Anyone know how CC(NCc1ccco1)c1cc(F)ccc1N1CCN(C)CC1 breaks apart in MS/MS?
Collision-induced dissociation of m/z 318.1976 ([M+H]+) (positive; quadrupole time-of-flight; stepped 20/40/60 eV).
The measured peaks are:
strong (>30%): 221.1456 [C13H18FN2+]
medium (5-30%): 178.1032 [C11H13FN+] 162.0721 [C10H9FN+] 206.1222 [C12H15FN2+] 148.0565 [C9H7FN+] 70.0661 [C4H8N+] 150.0720 [C9H9FN+] 163.0789 [C10H10FN+] 136.0563 [C8H7FN+] 149.0628 [C9H8FN+]
weak (<5%): 135.0488 [C8H6FN+] 164.0868 [C10H11FN+] 192.1065 [C11H13FN2+]
